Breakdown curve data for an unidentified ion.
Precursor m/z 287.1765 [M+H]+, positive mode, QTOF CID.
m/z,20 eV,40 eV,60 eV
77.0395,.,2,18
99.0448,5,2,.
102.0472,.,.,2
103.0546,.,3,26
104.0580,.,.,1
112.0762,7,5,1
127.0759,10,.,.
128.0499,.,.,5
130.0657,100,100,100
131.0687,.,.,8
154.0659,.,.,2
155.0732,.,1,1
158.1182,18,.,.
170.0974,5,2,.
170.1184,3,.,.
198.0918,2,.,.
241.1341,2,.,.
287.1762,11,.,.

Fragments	158.1182 C8H16NO2+, 130.0657 C9H8N+, 127.0759 C7H11O2+, 77.0395 C6H5+
Formula	C17H22N2O2
Smiles	c1(CN(C)C(=O)C2CC(OCC)C2)cccc2[nH]ccc12
